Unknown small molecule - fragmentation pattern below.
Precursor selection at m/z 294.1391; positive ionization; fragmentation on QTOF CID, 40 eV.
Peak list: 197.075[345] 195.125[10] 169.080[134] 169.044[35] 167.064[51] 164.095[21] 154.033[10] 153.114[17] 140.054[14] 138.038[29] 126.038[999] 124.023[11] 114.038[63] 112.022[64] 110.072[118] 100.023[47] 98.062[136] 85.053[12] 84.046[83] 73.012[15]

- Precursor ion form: [M+H]+
- Neutral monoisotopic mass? 293.1310
- Which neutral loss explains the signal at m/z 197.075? C4H7N3
- Write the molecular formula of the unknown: C13H19N5OS
- In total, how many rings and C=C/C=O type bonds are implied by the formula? 7
- What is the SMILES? Cc1csc(C2CN(Cc3nnc(C)n3C)CCO2)n1
